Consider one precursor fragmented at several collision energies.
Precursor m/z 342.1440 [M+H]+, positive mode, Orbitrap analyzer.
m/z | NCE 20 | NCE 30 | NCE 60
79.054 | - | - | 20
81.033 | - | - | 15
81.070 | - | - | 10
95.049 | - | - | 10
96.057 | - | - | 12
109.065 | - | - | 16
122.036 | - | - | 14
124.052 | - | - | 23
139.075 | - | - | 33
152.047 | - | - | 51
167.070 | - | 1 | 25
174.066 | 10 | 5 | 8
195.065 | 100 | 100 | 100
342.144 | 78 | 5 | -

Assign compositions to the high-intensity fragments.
195.065 C10H11O4+; 174.066 C9H8N3O+; 167.070 C9H11O3+; 152.047 C8H8O3+; 139.075 C8H11O2+; 124.052 C7H8O2+; 122.036 C7H6O2+; 109.065 C7H9O+
Composition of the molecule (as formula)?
C18H19N3O4
Structure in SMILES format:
O(C)c1cc(C(=O)Nc2nc3ccccc3n2C)cc(OC)c1OC
